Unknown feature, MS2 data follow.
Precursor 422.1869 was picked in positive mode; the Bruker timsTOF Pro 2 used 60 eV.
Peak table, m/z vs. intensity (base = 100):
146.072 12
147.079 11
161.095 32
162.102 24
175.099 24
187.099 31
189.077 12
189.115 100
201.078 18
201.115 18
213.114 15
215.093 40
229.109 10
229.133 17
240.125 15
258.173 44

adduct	[M+H]+
formula	C19H27N5O4S
smiles	CCOC(=O)c1cnc2c(c(C)nn2C)c1N1CCN(C2CCS(=O)(=O)C2)CC1
